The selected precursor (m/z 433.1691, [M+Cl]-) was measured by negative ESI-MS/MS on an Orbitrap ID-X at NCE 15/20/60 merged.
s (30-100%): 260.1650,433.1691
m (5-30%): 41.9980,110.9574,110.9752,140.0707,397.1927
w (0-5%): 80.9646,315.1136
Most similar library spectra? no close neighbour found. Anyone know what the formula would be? C23H27FN2O3. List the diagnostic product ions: 41.9980 = cyanate. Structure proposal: CCC(C(=O)NC1CCCC(OC(=O)Nc2ccc(F)cc2)C1)c1ccccc1.
